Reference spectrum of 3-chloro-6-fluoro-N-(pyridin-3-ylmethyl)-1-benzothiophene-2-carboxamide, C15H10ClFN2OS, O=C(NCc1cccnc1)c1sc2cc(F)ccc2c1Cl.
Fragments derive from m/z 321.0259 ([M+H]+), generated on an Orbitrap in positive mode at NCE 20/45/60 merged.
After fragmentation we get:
'65.038','3'
'92.049','24' = C6H6N+
'110.060','4'
'184.962','11' = C8H3ClFS+
'212.957','65' = C9H3ClFOS+
'267.038','5' = C15H8FN2S+
'303.015','4' = C15H9ClFN2S+
'321.026','100' = C15H11ClFN2OS+
